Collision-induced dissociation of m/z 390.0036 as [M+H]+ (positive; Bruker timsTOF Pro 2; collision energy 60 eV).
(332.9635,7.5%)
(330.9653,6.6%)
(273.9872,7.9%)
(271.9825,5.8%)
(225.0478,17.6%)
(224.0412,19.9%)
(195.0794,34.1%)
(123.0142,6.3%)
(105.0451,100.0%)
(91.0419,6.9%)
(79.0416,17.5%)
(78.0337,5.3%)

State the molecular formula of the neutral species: C15H12BrN5OS. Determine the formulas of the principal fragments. 330.9653 C13H8BrN4S+, 79.0416 C5H5N+, 78.0337 C5H4N+. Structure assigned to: 2-{[4-(4-bromophenyl)-5-(pyridin-4-yl)-4H-1,2,4-triazol-3-yl]sulfanyl}acetamide. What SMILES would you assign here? NC(=O)CSc1nnc(-c2ccncc2)n1-c1ccc(Br)cc1.
